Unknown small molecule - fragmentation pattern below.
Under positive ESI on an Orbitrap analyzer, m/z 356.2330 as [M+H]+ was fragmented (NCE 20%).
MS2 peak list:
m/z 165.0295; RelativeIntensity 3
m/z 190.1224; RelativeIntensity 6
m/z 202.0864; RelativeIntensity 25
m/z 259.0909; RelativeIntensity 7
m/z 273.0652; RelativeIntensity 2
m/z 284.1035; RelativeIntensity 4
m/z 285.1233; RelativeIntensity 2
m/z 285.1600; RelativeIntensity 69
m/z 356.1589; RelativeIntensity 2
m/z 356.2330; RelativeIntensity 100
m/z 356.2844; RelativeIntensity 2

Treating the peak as [M+H]+ leaves a neutral of 356.2330 - 1.0073 = 355.2257 Da.
The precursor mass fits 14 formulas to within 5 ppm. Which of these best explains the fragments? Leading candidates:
C11H27F2N9O2 +0.4 ppm, 84%
C21H29N3O2 -0.7 ppm, 84%
C16H32F3N3S -3.3 ppm, 82%
Tie-break: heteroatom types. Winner C21H29N3O2 (-0.7 ppm, RDBE 9); runner-up C11H27F2N9O2 needs more element kinds.
Key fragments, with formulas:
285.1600 C17H21N2O2+, loss of pyrrolidine (C4H9N)
202.0864 C12H12NO2+, loss of C9H18N2
Structure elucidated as COCCn1cc(C(=O)N2CCCC2CN2CCCC2)c2ccccc21; its formula is C21H29N3O2.
Heads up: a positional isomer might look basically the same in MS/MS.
